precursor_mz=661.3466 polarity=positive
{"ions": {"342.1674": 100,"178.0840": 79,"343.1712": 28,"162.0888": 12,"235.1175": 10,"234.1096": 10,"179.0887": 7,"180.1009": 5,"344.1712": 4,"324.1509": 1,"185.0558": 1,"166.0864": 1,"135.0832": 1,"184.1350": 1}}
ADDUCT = [2M+Na]+
FORMULA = C18H25NO4
FRAGMENTS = 342.1674 C18H25NNaO4+; 234.1096 C11H17NNaO3+; 180.1009 C10H14NO2+; 178.0840 C8H13NNaO2+; 162.0888 C8H13NNaO+
GROUPS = ester, amide, benzene ring, piperidine
SMILES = CCOC(=O)C1CCCN(C(=O)C(C)Oc2cccc(C)c2)C1
INSTRUMENT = Bruker timsTOF Pro 2
COLLISION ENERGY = 60 eV
CCS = 250.3
